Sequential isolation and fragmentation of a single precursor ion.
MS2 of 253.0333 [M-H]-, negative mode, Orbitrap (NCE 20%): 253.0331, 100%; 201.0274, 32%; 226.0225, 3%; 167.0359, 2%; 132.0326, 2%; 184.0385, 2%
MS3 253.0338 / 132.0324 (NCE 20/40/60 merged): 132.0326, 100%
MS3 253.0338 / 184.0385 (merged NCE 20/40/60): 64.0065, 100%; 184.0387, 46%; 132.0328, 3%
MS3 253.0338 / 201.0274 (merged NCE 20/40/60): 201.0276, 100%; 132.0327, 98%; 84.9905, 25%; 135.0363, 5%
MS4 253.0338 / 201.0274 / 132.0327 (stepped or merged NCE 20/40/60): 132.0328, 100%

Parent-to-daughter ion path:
C10H4F3N4O-, minus CF3 gives C9H4N4O-
C10H4F3N4O-, minus C2N2 gives C8H4F3N2O-
formula: C10H5F3N4O
class: Benzene and substituted derivatives / Phenylhydrazines
smiles: N#CC(C#N)=NNc1ccc(OC(F)(F)F)cc1
name: FCCP
